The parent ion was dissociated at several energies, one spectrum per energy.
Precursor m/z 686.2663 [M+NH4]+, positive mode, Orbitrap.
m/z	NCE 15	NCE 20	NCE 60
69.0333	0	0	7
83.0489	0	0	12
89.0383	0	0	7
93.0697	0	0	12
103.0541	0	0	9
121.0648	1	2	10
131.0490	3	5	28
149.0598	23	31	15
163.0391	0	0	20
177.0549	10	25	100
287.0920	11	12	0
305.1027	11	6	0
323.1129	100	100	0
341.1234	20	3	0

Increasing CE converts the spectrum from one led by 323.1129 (C16H19O7+) to one led by 177.0549 (C10H9O3+).
Fragments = 341.1234 C16H21O8+; 323.1129 C16H19O7+; 305.1027 C16H17O6+; 287.0920 C16H15O5+; 177.0549 C10H9O3+; 163.0391 C9H7O3+; 149.0598 C9H9O2+; 131.0490 C9H7O+
Formula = C31H40O16
Name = Scropheanoside I
Smiles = COc1ccc(C=CC(=O)OC2C(C)OC(OC3C=C(CO)C4C(OC5OC(CO)C(O)C(O)C5O)OC=CC34)C(O)C2O)cc1O
